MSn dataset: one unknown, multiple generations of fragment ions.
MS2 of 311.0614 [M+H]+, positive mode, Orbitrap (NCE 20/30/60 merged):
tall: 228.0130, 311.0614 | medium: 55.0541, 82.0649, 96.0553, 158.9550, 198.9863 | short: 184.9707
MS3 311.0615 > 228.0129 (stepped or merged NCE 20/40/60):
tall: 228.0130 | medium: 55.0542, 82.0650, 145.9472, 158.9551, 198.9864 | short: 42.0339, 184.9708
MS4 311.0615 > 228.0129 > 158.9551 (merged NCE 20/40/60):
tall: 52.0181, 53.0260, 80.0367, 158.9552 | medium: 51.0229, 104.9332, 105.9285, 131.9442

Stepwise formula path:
C11H16BrN6+ -(C3H5N3)-> C8H11BrN3+ -(C4H7N)-> C4H4BrN2+
formula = C11H15BrN6
smiles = Cn1ncnc1CN1CC(Cn2cc(Br)cn2)C1
